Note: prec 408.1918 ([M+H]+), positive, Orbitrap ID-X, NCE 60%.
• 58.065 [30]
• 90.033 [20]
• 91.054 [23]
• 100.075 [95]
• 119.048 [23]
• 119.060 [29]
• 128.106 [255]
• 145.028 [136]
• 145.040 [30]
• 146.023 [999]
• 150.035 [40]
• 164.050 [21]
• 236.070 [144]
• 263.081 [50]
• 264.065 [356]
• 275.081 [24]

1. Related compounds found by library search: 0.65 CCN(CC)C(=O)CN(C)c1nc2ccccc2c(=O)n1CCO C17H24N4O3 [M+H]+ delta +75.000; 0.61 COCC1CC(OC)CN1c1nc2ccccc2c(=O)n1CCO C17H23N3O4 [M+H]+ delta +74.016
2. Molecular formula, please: C23H25N3O4
3. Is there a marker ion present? 100.075 = methylene-morpholinium
4. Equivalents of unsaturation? 13
5. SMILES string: O=C(Nc1ccccc1C(=O)NCCCN1CCOCC1)c1cc2ccccc2o1
